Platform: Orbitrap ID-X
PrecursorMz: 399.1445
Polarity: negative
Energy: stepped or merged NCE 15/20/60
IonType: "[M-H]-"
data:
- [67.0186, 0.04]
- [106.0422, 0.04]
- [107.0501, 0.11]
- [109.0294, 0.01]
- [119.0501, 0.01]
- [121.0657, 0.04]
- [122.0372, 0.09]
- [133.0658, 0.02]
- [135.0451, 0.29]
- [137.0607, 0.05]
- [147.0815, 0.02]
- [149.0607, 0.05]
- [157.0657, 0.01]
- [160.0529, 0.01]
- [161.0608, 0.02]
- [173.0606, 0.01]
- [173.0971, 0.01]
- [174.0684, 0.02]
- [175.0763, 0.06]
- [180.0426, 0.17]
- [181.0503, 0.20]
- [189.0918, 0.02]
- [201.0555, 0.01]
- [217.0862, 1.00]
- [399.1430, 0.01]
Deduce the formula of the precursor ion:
C22H23O7-
State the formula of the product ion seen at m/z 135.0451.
C8H7O2-
Formula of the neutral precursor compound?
C22H24O7
SMILES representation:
CC=CC1=CC2=C(CO1)C(=O)C(C)(OC(=O)c1c(C)cc(O)cc1OC)C(O)C2
Compound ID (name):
Kasanosin C
